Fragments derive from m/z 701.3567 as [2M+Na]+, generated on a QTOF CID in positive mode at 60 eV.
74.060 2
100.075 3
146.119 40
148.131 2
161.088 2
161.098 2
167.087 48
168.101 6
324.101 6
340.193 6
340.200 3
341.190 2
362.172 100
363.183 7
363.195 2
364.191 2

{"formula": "C21H25NO3", "precursor_ion": "C42H50N2NaO6+", "diagnostic_ions": "100.075 = methylene-morpholinium", "smiles": "CCOCC1CN(C(=O)C(c2ccccc2)c2ccccc2)CCO1"}
